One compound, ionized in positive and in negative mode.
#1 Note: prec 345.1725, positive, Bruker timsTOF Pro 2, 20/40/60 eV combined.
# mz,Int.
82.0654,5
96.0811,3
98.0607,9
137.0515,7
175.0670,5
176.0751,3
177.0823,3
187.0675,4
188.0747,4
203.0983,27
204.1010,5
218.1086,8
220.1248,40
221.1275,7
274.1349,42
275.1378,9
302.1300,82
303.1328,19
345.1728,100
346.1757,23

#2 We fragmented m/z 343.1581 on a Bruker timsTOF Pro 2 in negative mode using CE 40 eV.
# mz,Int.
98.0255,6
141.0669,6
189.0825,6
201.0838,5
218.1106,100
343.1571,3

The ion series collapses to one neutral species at 344.1652 from 345.1725 as [M+H]+, 344.1654 from 343.1581 as [M-H]-.
What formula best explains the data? C18H21FN4O2. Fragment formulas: from the [M+H]+ precursor, 302.1300 C16H17FN3O2+, 274.1349 C15H17FN3O+, 220.1248 C12H15FN3+, 203.0983 C12H12FN2+, 98.0607 C5H8NO+. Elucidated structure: CN1CC(C(=O)N2CCC(c3nc4c(F)cccc4[nH]3)CC2)CC1=O.
